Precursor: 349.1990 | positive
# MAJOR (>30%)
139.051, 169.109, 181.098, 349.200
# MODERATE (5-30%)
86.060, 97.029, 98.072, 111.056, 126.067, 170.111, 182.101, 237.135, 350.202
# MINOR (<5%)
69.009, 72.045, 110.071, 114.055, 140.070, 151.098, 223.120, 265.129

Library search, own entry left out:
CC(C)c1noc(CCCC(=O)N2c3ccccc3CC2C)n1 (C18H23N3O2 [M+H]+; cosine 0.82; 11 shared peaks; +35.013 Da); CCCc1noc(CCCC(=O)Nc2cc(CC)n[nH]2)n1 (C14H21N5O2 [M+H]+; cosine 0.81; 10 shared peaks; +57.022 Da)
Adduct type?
[M+H]+
Formula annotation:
C16H24N6O3
Formula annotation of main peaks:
181.098 C9H13N2O2+, 169.109 C7H13N4O+, 139.051 C6H7N2O2+, 126.067 C5H8N3O+, 98.072 C4H8N3+
2D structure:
Cc1n[nH]c(C2CN(C(=O)CCCc3nc(C(C)C)no3)CCO2)n1
Which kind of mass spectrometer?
Bruker timsTOF Pro 2
Collision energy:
20/40/60 eV combined
Collision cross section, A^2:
175.8
